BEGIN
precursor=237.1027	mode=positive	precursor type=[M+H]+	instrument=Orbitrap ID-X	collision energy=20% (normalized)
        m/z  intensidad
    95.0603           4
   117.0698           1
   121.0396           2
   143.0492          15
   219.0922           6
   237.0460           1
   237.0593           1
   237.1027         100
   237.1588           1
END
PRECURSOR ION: C15H13N2O+
FRAGMENTS: 219.0922 C15H11N2+, 143.0492 C10H7O+, 95.0603 C5H7N2+
FORMULA: C15H12N2O
RDBE: 11
GROUPS: benzene ring
SMILES: O=C1N=C2C=CC=CN2C12Cc1ccccc1C2
